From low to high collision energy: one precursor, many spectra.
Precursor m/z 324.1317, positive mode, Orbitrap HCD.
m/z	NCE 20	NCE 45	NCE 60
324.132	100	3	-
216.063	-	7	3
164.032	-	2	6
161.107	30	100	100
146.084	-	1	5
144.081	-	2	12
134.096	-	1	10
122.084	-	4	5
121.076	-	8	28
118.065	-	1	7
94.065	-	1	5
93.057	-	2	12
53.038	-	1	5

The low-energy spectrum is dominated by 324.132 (C16H17F3N3O+), the high-energy spectrum by 161.107 (C10H13N2+).
ADDUCT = [M+H]+
FRAGMENTS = 161.107 C10H13N2+, 144.081 C10H10N+, 134.096 C9H12N+, 121.076 C7H9N2+, 93.057 C6H7N+
FORMULA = C16H16F3N3O
SMILES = Cc1cc(N2CCC(Oc3ccc(C(F)(F)F)cn3)C2)ccn1
